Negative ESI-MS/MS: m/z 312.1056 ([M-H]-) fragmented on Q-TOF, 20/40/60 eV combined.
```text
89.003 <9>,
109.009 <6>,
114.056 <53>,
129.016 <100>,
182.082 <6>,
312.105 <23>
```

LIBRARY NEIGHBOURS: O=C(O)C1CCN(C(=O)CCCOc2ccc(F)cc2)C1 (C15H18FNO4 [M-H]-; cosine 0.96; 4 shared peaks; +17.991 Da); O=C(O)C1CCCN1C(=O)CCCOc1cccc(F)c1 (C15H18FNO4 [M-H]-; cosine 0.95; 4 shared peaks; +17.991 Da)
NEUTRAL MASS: 313.1126
CANDIDATE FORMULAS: C15H17F2NO4 (+1.0 ppm), C18H19NO2S (-2.5 ppm), C15H20FNO3S (-6.1 ppm), C13H17ClFN5O (+7.4 ppm), C12H17FN5O2P (+7.9 ppm); 41 CHNOPSFCl formulas within 10 ppm
FORMULA: C15H17F2NO4
FRAGMENTS: 182.082 C9H12NO3-; 129.016 C6H3F2O-; 114.056 C5H8NO2-; 109.009 C6H2FO-; 89.003 C6HO-
SMILES: O=C(O)C1CCCN1C(=O)CCCOc1ccc(F)cc1F
